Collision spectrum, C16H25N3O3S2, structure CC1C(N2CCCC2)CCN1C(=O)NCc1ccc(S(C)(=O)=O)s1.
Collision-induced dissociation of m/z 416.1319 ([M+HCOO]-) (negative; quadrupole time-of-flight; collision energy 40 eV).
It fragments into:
290.1313:119 215.9793:20 160.9734:999 80.9800:92 78.9879:44
Ion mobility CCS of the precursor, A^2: 201.6
